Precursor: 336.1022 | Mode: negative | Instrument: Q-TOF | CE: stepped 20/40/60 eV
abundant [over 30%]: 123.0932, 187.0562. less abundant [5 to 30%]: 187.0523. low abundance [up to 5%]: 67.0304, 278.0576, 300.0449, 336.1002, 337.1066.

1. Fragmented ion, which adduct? [M-H]-
2. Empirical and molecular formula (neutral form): C15H19N3O4S
3. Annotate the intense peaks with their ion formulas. 123.0932 C7H11N2-
4. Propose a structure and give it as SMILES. CC(C)Cn1cnc(S(=O)(=O)Nc2ccc(CC(=O)O)cc2)c1
5. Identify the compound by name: 2-{4-[1-(2-methylpropyl)-1H-imidazole-4-sulfonamido]phenyl}acetic acid
